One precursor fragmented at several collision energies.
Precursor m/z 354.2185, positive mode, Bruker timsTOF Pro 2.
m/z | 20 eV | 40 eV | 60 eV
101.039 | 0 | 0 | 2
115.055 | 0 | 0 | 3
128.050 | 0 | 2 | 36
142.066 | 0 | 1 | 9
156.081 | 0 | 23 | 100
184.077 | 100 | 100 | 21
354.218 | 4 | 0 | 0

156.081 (C11H10N+) becomes the base peak at high energy, while 184.077 (C12H10NO+) holds that role at low energy.
{"adduct": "[M+H]+", "formula": "C21H27N3O2", "smiles": "CC(C)NC(=O)C1CCCN(C(=O)CCc2ccc3ccccc3n2)C1"}
